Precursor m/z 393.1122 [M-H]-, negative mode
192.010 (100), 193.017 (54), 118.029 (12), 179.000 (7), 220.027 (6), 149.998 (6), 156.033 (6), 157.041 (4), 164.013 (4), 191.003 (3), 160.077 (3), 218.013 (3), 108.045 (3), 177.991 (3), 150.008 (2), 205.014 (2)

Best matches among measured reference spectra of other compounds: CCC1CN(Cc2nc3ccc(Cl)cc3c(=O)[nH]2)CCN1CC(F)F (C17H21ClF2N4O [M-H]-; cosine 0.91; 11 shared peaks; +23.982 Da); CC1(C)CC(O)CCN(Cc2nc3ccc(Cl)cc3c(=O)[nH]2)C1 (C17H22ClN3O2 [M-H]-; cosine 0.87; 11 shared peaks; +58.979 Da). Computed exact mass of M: 394.1197. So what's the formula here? C21H19ClN4O2. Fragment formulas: 193.017 C9H6ClN2O-; 179.000 C8H4ClN2O-; 118.029 C7H4NO-. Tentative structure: O=c1[nH]c(CN2CCC(c3nc4ccccc4o3)CC2)nc2ccc(Cl)cc12. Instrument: Bruker timsTOF Pro 2. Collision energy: 60 eV. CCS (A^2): 214.4.
